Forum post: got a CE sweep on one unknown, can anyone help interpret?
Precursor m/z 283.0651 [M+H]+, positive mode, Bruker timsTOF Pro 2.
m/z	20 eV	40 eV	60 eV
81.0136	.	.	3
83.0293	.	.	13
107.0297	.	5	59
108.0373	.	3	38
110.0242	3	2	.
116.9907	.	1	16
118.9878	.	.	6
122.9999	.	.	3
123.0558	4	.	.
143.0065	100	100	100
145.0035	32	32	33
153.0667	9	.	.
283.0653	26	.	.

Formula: C13H12ClFN2O2
Elucidated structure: Cc1cc(C(=O)N(C)Cc2c(F)cccc2Cl)on1
